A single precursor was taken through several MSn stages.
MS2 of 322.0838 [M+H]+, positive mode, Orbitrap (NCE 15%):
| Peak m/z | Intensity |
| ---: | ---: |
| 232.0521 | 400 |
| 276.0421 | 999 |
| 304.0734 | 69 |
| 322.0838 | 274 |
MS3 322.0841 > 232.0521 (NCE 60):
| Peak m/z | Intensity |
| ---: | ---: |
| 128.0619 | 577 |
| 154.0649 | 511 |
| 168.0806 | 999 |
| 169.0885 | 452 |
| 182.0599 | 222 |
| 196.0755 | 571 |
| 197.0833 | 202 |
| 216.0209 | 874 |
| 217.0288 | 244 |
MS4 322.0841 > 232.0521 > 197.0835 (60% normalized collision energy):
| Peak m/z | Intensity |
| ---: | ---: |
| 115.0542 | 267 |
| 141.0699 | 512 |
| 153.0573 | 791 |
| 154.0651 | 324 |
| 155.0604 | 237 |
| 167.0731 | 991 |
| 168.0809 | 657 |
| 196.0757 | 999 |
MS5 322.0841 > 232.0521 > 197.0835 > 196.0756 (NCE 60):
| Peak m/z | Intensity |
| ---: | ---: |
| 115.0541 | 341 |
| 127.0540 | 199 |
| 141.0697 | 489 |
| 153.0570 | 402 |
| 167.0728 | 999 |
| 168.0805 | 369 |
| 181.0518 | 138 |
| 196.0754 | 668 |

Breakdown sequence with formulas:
C16H17ClNO4+ -(C3H6O3)-> C13H11ClNO+ -(Cl)-> C13H11NO+ -(H)-> C13H10NO+
Elemental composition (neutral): C16H16ClNO4. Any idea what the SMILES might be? CCOC(=O)c1cc(-c2cc(Cl)ccc2C(=O)O)n(C)c1C.
